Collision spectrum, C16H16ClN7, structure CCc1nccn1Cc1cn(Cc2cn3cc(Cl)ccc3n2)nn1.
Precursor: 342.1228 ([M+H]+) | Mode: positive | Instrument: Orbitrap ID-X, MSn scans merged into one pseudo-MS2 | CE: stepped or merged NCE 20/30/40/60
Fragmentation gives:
abundant (> 30 %): m/z 165.0214 [C8H6ClN2+], 139.0056, 218.0480, 130.0053
less abundant (5–30 %): m/z 97.0759 [C5H9N2+], 76.0181 [C5H2N+], 191.0370, 342.1220 [C16H17ClN7+], 82.0524 [C4H6N2+], 111.9947, 155.0602
low abundance (≤ 5 %): m/z 166.0292 [C8H7ClN2+], 81.0447 [C4H5N2+], 121.0395, 69.0446 [C3H5N2+]
